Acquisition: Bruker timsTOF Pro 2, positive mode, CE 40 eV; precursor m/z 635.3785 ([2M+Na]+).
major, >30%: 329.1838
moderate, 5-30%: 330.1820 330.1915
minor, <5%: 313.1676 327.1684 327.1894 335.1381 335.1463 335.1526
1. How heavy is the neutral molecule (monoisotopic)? 306.1943
2. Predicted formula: C17H26N2O3
3. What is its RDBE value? 6
